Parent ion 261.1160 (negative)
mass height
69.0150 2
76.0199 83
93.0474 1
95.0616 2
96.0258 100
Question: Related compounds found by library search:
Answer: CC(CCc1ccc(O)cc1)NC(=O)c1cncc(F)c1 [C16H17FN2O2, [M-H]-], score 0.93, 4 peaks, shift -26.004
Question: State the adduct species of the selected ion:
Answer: [M-H]-
Question: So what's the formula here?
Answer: C13H15FN4O
Question: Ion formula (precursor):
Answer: C13H14FN4O-
Question: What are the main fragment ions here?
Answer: 96.0258 C5H3FN-
Question: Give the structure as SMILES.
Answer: CCn1cc(C(C)NC(=O)c2cncc(F)c2)cn1
Question: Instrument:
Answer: Bruker timsTOF Pro 2
Question: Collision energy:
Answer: 60 eV
Question: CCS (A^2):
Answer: 163.7
